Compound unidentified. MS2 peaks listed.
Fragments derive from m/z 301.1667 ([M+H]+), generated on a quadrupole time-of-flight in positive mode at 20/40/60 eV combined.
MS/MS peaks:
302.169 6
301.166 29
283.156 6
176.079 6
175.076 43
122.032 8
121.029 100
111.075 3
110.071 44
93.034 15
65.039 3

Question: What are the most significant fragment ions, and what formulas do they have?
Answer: 283.156 C16H19N4O+, 175.076 C11H11O2+, 121.029 C7H5O2+, 110.071 C5H8N3+, 93.034 C6H5O+
Question: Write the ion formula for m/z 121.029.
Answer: C7H5O2+
Question: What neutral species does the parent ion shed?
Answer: H2O (water) to 283.156
Question: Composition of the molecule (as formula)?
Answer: C16H20N4O2
Question: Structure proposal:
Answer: Cn1cnnc1CCNC(=O)c1ccc(OCC2CC2)cc1
